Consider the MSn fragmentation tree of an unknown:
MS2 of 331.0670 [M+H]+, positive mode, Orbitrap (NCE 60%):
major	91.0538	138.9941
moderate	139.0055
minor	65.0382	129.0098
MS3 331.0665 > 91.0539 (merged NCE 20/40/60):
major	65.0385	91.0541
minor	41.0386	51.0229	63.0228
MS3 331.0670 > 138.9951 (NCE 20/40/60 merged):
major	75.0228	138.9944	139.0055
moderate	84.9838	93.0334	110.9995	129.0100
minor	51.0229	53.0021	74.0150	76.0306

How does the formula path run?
C17H16ClN2OS+ -(C10H9ClN2OS)-> C7H7+
C17H16ClN2OS+ -(C10H12N2S)-> C7H4ClO+
Question: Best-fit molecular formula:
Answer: C17H15ClN2OS
Question: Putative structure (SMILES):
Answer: O=C(c1ccccc1Cl)N1CCN=C1SCc1ccccc1
